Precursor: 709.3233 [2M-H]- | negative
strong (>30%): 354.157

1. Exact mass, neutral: 355.1644
2. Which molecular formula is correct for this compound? C18H21N5O3
3. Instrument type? Bruker timsTOF Pro 2
4. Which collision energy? 20 eV
5. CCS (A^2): 256.7
